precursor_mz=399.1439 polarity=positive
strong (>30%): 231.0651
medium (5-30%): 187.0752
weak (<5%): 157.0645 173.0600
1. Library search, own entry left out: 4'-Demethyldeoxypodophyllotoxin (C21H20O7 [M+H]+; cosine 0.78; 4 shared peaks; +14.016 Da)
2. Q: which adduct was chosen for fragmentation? [M+H]+
3. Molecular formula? C22H22O7
4. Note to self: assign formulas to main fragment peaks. 231.0651 C13H11O4+, 187.0752 C12H11O2+
5. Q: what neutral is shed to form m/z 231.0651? C9H12O3
6. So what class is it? Lignan lactones
7. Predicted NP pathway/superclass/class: Shikimates and Phenylpropanoids > Lignans > Arylnaphthalene and aryltetralin lignans
8. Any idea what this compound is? Deoxypodophyllotoxin
9. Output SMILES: c1(OC)cc(C2c3cc4c(cc3CC3COC(=O)C32)OCO4)cc(OC)c1OC
10. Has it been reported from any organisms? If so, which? Anthriscus sylvestris, Podophyllum peltatum, Sinopodophyllum hexandrum, Hernandia ovigera, among others
11. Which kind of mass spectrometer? Orbitrap ID-X
12. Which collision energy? 15% (normalized)
